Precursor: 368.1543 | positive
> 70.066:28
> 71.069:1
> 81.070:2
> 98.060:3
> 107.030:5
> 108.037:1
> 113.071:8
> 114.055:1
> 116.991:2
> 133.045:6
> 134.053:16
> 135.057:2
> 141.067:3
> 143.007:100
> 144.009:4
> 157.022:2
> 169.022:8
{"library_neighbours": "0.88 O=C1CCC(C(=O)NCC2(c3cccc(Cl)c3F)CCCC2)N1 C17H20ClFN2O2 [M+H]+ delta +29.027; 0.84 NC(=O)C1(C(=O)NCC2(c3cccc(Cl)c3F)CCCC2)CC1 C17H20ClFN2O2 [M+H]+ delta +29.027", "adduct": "[M+H]+", "neutral_mass": "367.1463", "formula": "C18H23ClFN3O2", "diagnostic_ions": "70.066 = pyrrolinium (proline/pyrrolidine immonium)", "smiles": "NC(=O)N1CCCC1C(=O)NCC1(c2cccc(Cl)c2F)CCCC1", "instrument": "Bruker timsTOF Pro 2", "collision_energy": "60 eV", "ccs": "180.2"}
